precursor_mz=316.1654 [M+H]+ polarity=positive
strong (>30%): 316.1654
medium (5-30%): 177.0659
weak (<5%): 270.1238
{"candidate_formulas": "C15H23F2N3S (+0.2 ppm), C17H21N3O3 (-0.5 ppm), C9H23ClFN7O2 (-1.4 ppm); 16 CHNOPSFCl formulas within 5 ppm", "formula": "C17H21N3O3", "neutral_losses": "C2H6O (ethanol) to 270.1238", "smiles": "CCOC(=O)C1CCN(C(=O)c2cn3cc(C)ccc3n2)CC1", "instrument": "Orbitrap ID-X", "collision_energy": "NCE 20%"}
